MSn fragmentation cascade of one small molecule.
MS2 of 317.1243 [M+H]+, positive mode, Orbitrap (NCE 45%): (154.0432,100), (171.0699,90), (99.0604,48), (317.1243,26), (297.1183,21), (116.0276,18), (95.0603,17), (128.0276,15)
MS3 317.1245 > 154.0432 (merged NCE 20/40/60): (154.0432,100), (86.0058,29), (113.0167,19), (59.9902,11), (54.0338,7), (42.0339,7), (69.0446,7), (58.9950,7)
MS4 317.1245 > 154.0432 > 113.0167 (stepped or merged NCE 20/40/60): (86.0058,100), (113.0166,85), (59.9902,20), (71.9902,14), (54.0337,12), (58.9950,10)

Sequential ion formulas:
C13H19F2N4OS+ -(C7H11F2NO)-> C6H8N3S+ -(C2H3N)-> C4H5N2S+
Formula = C13H18F2N4OS
Smiles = Cc1nnc(N2CC(NC(=O)C3CCC(F)(F)CC3)C2)s1
Name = 4,4-Difluoro-N-[1-(5-methyl-1,3,4-thiadiazol-2-yl)azetidin-3-yl]cyclohexane-1-carboxamide
